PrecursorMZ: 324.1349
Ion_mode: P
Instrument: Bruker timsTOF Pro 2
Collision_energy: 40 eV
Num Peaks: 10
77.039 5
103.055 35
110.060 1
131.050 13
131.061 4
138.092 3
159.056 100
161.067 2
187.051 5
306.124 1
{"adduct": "[M+H]+", "formula": "C18H17N3O3", "smiles": "CCOc1ccc(NC(=O)Cc2n[nH]c(=O)c3ccccc23)cc1"}
